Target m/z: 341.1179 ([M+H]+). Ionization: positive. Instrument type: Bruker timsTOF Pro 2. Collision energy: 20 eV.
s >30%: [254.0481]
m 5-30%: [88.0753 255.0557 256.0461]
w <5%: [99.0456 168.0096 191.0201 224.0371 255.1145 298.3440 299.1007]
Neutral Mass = 340.1093
Formula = C15H20N2O5S
Fragments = 254.0481 C11H12NO4S+; 99.0456 C5H7O2+; 88.0753 C4H10NO+
Smiles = O=C(Nc1ccccc1S(=O)(=O)N1CCOCC1)C1CCOC1
